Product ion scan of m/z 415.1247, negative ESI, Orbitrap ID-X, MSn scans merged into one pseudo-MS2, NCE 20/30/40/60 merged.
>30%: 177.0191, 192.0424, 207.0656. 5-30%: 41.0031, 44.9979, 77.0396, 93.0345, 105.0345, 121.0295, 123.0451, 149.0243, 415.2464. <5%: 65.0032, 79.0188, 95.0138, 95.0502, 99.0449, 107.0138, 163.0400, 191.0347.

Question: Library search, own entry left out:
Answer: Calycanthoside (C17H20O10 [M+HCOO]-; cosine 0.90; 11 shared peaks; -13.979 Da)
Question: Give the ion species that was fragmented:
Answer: [M+HCOO]-
Question: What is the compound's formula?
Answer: C17H22O9
Question: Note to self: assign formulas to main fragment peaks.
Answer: 207.0656 C11H11O4-, 192.0424 C10H8O4-, 149.0243 C8H5O3-, 123.0451 C7H7O2-, 121.0295 C7H5O2-, 105.0345 C7H5O-, 44.9979 CHO2-, 41.0031 C2HO-
Question: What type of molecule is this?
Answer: Organic oxygen compounds > Organooxygen compounds > Carbohydrates and carbohydrate conjugates
Question: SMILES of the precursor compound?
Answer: COc1cc(C=CC=O)cc(OC)c1OC1OC(CO)C(O)C(O)C1O
Question: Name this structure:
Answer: sinapaldehyde glucoside
Question: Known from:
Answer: Ilex rotunda, Eleutherococcus senticosus, Magnolia officinalis and 1 more
